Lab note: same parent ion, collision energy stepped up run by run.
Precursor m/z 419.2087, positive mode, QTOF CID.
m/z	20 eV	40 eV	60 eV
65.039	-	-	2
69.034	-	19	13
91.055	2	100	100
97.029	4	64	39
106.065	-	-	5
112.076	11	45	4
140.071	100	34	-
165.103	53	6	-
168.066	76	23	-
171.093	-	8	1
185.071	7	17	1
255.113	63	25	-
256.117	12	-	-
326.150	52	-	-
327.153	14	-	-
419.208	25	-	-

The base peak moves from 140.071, C7H10NO2+, at the lowest energy to 91.055, C7H7+, at the highest.
- What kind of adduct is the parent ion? [M+H]+
- Determine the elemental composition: C24H26N4O3
- Suggested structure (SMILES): CN(CC(=O)Nc1ccccc1)C(=O)C1CCOC1c1cnn(Cc2ccccc2)c1
